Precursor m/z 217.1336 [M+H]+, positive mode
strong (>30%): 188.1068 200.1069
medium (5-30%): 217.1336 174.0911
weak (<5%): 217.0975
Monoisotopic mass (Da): 216.1263
Formula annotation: C13H16N2O
Assigned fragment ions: 200.1069 C13H14NO+, 188.1068 C12H14NO+, 174.0911 C11H12NO+
Observed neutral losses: H3N (ammonia) to 200.1069
What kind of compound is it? Harmala alkaloids
Biosynthesis-based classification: Alkaloids > Tryptophan alkaloids > Carboline alkaloids
What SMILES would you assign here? COc1ccc2c3c([nH]c2c1)C(C)NCC3
Best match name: Tetrahydroharmine
MS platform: Orbitrap ID-X
Energy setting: NCE 15
